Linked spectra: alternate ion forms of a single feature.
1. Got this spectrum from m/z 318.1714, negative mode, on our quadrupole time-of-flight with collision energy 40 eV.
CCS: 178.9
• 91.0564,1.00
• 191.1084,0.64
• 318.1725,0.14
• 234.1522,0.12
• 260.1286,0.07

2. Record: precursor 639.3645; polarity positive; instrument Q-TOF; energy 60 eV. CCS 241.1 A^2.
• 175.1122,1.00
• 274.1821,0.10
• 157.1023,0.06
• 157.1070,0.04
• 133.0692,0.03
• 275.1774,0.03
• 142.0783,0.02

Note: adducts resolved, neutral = 319.1787 from 318.1714 as [M-H]-, 319.1786 from 639.3645 as [2M+H]+.
- Chemical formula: C18H25NO4
- Assign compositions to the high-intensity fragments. from the [2M+H]+ precursor, 274.1821 C17H24NO2+; 175.1122 C12H15O+; 157.1023 C12H13+
- Proposed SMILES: CC(C)(C)Cc1ccccc1C(=O)N1CCOC(C)(C(=O)O)C1
- Name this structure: 4-[2-(2,2-dimethylpropyl)benzoyl]-2-methylmorpholine-2-carboxylic acid
